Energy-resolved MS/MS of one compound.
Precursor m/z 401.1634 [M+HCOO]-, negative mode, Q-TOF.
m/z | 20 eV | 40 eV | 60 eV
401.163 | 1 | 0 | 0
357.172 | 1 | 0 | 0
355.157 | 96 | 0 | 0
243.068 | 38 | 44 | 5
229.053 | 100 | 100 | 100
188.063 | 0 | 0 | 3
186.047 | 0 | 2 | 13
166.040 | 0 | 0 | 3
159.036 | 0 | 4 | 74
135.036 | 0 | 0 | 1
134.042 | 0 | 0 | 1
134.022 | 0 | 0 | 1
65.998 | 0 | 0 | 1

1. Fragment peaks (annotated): 355.157 C19H20FN4O2-; 243.068 C12H8FN4O-; 229.053 C11H6FN4O-
2. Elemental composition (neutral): C19H21FN4O2
3. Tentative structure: CC1CCC(O)(Cn2cnc3c(cnn3-c3ccc(F)cc3)c2=O)CC1
